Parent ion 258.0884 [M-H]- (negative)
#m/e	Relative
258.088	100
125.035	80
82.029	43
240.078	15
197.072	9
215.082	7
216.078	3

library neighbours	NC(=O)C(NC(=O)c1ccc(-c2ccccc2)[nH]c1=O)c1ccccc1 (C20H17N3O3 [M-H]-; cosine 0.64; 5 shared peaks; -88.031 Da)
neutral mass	259.0957
formula	C13H13N3O3
precursor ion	C13H12N3O3-
fragments	240.078 C13H10N3O2-; 216.078 C11H10N3O2-; 215.082 C12H11N2O2-; 197.072 C12H9N2O-; 125.035 C5H5N2O2-
smiles	CC(=O)c1c(N)n(Cc2ccccc2)c(=O)[nH]c1=O
instrument	Orbitrap ID-X
collision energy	20% (normalized)
